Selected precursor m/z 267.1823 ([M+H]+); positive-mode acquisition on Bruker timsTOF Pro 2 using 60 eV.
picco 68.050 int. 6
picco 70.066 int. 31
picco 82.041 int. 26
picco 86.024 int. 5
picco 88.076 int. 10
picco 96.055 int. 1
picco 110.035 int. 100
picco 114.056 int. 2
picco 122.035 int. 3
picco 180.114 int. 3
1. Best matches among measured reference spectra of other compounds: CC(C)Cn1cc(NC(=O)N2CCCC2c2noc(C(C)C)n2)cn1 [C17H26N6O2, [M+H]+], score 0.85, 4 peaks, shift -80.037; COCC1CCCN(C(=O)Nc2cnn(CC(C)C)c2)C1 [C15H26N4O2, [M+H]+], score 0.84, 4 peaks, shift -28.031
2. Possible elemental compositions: C10H23FN4O3 (-1.5 ppm), C13H22N4O2 (+2.8 ppm), C12H27ClN2O2 (-4.1 ppm), C10H26N4O2S (-9.9 ppm); 7 CHNOPSFCl formulas within 10 ppm
3. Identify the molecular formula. C13H22N4O2
4. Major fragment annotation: 110.035 C4H4N3O+; 88.076 C4H10NO+; 82.041 C3H4N3+; 70.066 C4H8N+; 68.050 C4H6N+
5. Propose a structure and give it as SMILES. N(C(=O)N1CCC(O)C1)c1ccn(CCC(C)C)n1
